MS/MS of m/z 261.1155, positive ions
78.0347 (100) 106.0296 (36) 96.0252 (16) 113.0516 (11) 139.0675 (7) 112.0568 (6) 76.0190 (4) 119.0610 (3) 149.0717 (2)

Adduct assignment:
[M+H]+
Which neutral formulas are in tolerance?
C11H18FN2O2P (-3.0 ppm), C13H13FN4O (+3.4 ppm), C8H19F2N2O3P (-7.4 ppm), C8H13F5N4 (+8.4 ppm); 19 CHNOPSFCl formulas within 10 ppm
What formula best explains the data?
C13H13FN4O
Best-matching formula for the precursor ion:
C13H14FN4O+
What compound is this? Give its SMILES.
O=C(NCCNc1ncccc1F)c1cccnc1
Which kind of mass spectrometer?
Bruker timsTOF Pro 2
Which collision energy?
60 eV
CCS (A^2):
157.0
